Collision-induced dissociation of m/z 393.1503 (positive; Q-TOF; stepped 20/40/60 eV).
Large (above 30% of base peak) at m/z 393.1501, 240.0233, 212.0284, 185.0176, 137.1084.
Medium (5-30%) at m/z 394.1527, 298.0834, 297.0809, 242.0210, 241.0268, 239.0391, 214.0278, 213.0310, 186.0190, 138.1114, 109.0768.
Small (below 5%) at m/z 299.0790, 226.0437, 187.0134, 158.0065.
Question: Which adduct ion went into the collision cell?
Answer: [M+H]+
Question: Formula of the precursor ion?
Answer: C20H21N6OS+
Question: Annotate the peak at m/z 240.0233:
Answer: C12H6N3OS+
Question: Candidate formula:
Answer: C20H20N6OS
Question: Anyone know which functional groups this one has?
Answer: amide, benzene ring, pyrazole, thiazole
Question: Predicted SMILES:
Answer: Cc1cc(C)n(CCCNC(=O)c2nccnc2-c2nc3ccccc3s2)n1
Question: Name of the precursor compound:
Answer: 3-(1,3-benzothiazol-2-yl)-N-[3-(3,5-dimethyl-1H-pyrazol-1-yl)propyl]pyrazine-2-carboxamide
